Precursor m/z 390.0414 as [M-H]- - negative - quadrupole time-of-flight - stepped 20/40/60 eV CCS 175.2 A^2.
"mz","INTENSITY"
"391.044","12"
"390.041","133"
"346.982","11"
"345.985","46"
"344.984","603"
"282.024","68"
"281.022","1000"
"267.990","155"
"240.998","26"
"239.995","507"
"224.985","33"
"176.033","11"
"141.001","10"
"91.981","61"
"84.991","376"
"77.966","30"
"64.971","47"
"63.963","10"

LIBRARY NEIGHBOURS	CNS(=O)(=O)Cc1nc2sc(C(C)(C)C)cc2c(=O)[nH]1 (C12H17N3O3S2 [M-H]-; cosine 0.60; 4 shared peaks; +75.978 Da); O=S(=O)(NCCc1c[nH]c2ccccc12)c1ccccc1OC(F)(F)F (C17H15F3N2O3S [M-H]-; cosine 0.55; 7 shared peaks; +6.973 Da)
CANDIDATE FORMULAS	C12H20F2NO5PS2 (-0.5 ppm), C11H16F3N3O5S2 (+0.8 ppm), C16H20Cl2NO4P (-5.2 ppm), C13H21Cl2F2N3S2 (-9.0 ppm); 191 CHNOPSFCl formulas within 10 ppm
FORMULA	C11H16F3N3O5S2
FRAGMENTS	344.984 C9H8F3N2O5S2-, 281.022 C9H8F3N2O3S-, 239.995 C7H5F3NO3S-, 91.981 CH2NO2S-, 84.991 CF3O-, 77.966 NO2S-, 64.971 HO2S-
GROUPS	sulfonamide, benzene ring, trifluoromethyl
NAME	dimethyl({2-[2-(trifluoromethoxy)benzenesulfonamido]ethyl}sulfamoyl)amine
SMILES	CN(C)S(=O)(=O)NCCNS(=O)(=O)c1ccccc1OC(F)(F)F
